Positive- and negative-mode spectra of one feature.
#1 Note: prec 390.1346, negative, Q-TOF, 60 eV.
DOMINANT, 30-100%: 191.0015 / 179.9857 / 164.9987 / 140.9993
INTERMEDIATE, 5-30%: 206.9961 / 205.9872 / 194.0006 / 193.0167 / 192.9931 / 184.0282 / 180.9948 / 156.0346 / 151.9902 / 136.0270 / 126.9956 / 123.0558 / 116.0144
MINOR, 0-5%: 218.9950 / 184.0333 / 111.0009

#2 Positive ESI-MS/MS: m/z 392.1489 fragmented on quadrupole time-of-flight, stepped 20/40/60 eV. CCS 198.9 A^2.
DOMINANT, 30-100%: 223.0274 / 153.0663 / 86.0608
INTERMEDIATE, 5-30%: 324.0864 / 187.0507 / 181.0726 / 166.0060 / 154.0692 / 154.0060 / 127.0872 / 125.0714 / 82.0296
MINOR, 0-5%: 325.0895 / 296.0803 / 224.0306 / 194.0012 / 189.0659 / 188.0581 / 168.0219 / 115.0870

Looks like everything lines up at 391.1419 from 390.1346 as [M-H]-; 391.1416 from 392.1489 as [M+H]+ neutral.
- Identify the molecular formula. C18H22ClN5O3
- Product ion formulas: from the [M+H]+ precursor, 324.0864 C13H15ClN5O3+, 181.0726 C7H9N4O2+, 166.0060 C8H5ClNO+, 154.0060 C7H5ClNO+, 86.0608 C4H8NO+
- Molecular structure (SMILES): Clc1ccc(OCC2CCC2)c(NC(=O)c2cn(CC(=O)N(C)C)nn2)c1
- Record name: N-[5-chloro-2-(cyclobutylmethoxy)phenyl]-1-[(dimethylcarbamoyl)methyl]-1H-1,2,3-triazole-4-carboxamide
